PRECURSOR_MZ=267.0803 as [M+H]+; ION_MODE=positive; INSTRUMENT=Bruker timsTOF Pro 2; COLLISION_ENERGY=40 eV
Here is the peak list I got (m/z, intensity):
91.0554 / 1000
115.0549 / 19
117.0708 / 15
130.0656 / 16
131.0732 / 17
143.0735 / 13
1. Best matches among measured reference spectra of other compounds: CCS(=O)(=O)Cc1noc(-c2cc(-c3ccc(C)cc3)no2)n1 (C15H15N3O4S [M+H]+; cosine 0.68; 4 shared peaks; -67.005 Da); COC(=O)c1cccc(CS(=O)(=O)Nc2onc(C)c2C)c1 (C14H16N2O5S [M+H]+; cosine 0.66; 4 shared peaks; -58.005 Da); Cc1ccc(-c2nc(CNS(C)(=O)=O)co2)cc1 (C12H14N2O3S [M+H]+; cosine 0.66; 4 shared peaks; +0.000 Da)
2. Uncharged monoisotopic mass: 266.0725
3. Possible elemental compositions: C12H11F5O (+0.1 ppm), C12H14N2O3S (+1.9 ppm), C10H16FO5P (+4.1 ppm), C8H13F2N4O2P (-5.2 ppm), C10H11FN6S (-7.4 ppm); 31 CHNOPSFCl formulas within 10 ppm
4. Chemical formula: C12H14N2O3S
5. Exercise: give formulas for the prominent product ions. 91.0554 C7H7+
6. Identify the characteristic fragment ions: 91.0554 = benzyl/tropylium
7. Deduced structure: Cc1noc(NS(=O)(=O)Cc2ccccc2)c1C
